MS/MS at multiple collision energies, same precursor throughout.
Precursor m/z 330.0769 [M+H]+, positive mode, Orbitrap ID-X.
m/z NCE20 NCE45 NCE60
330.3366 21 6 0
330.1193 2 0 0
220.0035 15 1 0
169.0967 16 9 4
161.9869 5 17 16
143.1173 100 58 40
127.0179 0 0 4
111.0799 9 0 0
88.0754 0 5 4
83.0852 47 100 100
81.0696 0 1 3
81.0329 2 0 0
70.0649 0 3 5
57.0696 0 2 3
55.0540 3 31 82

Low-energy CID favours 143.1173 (C7H15N2O+), whereas high-energy CID favours 83.0852 (C6H11+).
1. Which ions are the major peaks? 220.0035 C7H8Cl2N3O+, 169.0967 C8H13N2O2+, 161.9869 C6H6Cl2N+, 143.1173 C7H15N2O+, 83.0852 C6H11+, 55.0540 C4H7+
2. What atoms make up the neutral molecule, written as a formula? C14H17Cl2N3O2
3. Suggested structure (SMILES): O=C(NNC(=O)C1CCCCC1)Nc1ccc(Cl)c(Cl)c1
